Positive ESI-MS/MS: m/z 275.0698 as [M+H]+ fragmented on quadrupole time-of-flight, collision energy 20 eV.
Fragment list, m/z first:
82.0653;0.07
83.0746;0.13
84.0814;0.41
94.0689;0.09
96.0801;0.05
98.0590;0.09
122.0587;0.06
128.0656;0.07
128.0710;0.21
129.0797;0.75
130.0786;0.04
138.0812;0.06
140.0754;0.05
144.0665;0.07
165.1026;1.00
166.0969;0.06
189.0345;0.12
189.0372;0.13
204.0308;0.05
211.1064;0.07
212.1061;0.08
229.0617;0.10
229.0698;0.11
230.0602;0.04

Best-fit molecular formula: C10H14N2O5S. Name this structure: 2-[N-cyclopropyl(1,2-oxazol-3-yl)methanesulfonamido]propanoic acid. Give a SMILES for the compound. CC(C(=O)O)N(C1CC1)S(=O)(=O)Cc1ccon1.
